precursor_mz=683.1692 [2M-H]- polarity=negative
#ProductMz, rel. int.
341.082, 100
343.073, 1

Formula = C14H18N2O6S
Instrument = Bruker timsTOF Pro 2
Collision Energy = 20 eV
Ccs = 236.1
